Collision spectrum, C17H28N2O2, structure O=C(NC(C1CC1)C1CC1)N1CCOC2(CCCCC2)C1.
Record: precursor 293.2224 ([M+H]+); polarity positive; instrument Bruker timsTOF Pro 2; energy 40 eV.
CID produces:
intense, 30-100%: 95.086 [C7H11+]
moderate, 5-30%: 93.071 [C7H9+],113.097 [C7H13O+],156.139 [C9H18NO+]
faint, 0-5%: 67.055 [C5H7+],77.039 [C6H5+],80.062 [C6H8+],88.040 [C3H6NO2+],91.055 [C7H7+],154.124 [C9H16NO+],182.119 [C10H16NO2+]
CCS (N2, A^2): 173.2
